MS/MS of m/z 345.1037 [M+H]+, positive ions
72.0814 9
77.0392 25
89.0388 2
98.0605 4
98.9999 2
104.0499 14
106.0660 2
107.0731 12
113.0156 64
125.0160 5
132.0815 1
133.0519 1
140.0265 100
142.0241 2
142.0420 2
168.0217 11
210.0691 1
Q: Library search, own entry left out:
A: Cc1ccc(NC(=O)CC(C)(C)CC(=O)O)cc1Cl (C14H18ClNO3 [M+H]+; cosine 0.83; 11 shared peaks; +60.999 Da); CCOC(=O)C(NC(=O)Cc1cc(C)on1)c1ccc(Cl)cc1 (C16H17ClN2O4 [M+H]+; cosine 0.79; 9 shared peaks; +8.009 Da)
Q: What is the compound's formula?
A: C15H21ClN2O3S
Q: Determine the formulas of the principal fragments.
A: 168.0217 C8H7ClNO+; 140.0265 C7H7ClN+; 113.0156 C6H6Cl+; 107.0731 C7H9N+; 104.0499 C7H6N+; 77.0392 C6H5+; 72.0814 C4H10N+
Q: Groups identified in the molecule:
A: amide, sulfonamide, benzene ring, pyrrolidine, aryl chloride
Q: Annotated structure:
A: c1(NC(=O)CCCS(=O)(=O)N2CCCC2)cc(C)ccc1Cl
Q: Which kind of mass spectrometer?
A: Bruker timsTOF Pro 2
Q: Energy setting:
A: 60 eV
Q: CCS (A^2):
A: 178.6
